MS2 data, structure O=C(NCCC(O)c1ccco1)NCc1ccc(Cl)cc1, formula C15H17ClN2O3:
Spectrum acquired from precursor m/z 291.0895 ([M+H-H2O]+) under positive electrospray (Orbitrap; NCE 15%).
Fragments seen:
107.0486	100	C7H7O+
125.0147	50	C7H6Cl+
291.0896	25	C15H16ClN2O2+
124.0752	21	C7H10NO+
56.0491	11	C3H6N+
197.0473	6	C9H10ClN2O+
79.0536	2	C6H7+
223.0631	2	C11H12ClN2O+
